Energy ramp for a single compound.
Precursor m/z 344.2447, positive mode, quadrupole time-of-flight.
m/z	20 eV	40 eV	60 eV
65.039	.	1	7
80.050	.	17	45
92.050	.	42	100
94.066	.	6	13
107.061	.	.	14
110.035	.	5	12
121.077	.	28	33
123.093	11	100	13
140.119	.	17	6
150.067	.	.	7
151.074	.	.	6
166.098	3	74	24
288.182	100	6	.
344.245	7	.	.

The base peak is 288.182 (C15H22N5O+) when the collision energy is low and 92.050 (C6H6N+) when it is high.
{"adduct": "[M+H]+", "fragments": "288.182 C15H22N5O+, 166.098 C8H12N3O+, 140.119 C7H14N3+, 123.093 C7H11N2+, 121.077 C7H9N2+, 107.061 C6H7N2+, 94.066 C6H8N+, 92.050 C6H6N+", "formula": "C19H29N5O", "name": "3-(1,3-di-tert-butyl-1H-pyrazol-5-yl)-1-methyl-1-[(pyridin-4-yl)methyl]urea", "smiles": "CN(Cc1ccncc1)C(=O)Nc1cc(C(C)(C)C)nn1C(C)(C)C"}
